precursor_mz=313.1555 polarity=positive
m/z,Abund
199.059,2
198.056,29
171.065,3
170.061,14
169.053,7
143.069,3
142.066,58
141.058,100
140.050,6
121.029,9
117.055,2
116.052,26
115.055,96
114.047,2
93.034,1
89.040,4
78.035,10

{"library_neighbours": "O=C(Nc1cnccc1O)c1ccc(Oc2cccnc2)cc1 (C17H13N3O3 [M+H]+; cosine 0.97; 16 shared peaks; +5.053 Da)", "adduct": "[M+H]+", "formula": "C18H20N2O3", "precursor_ion": "C18H21N2O3+", "fragments": "198.056 C12H8NO2+; 170.061 C11H8NO+; 142.066 C10H8N+; 141.058 C10H7N+; 78.035 C5H4N+", "smiles": "CCOC1CCN(C(=O)c2ccc(Oc3cccnc3)cc2)C1", "instrument": "Bruker timsTOF Pro 2", "collision_energy": "60 eV", "ccs": "180.7"}
